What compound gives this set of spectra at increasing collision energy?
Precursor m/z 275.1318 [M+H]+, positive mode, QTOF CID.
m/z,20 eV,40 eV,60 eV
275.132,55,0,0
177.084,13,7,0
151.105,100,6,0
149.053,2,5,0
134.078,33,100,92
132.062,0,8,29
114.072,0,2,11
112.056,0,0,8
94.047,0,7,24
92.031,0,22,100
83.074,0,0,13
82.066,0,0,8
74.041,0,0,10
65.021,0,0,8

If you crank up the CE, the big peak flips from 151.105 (C6H13F2N2+) to 92.031 (C3H4F2N+).
FRAGMENTS	177.084 C7H11F2N2O+; 151.105 C6H13F2N2+; 134.078 C6H10F2N+; 132.062 C6H8F2N+; 114.072 C6H9FN+; 94.047 C3H6F2N+; 92.031 C3H4F2N+; 83.074 C5H9N+
FORMULA	C11H16F2N4O2
SMILES	Cc1nocc1NC(=O)NC1CCN(CC(F)F)C1
